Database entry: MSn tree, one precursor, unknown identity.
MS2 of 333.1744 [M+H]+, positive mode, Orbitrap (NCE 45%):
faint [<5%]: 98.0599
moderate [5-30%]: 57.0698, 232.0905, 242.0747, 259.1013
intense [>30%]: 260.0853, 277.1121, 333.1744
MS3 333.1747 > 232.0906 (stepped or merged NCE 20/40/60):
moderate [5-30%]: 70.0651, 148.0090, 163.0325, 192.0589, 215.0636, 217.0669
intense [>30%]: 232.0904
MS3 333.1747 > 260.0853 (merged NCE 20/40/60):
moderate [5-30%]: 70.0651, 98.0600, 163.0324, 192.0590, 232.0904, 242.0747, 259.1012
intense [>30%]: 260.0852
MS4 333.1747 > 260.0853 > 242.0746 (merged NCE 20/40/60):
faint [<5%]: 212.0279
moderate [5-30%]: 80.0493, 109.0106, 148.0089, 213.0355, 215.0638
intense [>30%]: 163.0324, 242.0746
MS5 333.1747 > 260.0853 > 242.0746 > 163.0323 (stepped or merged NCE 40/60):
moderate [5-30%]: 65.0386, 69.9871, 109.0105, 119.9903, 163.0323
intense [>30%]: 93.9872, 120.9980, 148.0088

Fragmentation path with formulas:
C17H25N4OS+ -(C5H11NO)-> C12H14N3S+
C17H25N4OS+ -(C4H11N)-> C13H14N3OS+ -(H2O)-> C13H12N3S+ -(C5H5N)-> C8H7N2S+
1. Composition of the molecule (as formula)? C17H24N4OS
2. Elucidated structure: CCc1cc2c(N3CCC(C(=O)NC(C)(C)C)C3)ncnc2s1
